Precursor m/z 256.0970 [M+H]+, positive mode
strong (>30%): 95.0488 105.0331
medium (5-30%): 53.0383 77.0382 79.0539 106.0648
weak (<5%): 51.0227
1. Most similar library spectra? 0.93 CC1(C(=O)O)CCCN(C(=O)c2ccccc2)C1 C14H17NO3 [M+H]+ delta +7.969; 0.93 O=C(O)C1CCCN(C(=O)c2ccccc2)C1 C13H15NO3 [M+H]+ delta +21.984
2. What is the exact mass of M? 255.0895
3. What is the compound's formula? C15H13NO3
4. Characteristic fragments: 105.0331 = benzoyl; 77.0382 = phenyl
5. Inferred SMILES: O=C(NC(C(=O)O)c1ccccc1)c1ccccc1
6. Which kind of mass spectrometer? Orbitrap ID-X
7. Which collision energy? NCE 60
